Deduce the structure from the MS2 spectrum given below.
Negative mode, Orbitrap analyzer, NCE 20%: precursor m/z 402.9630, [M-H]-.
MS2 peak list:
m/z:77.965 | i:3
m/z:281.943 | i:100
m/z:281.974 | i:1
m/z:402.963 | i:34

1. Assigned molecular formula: C13H14BrClN4O2S
2. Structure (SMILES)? N(c1ncnc(Cl)c1-c1ccc(Br)cc1)S(=O)(=O)NCCC
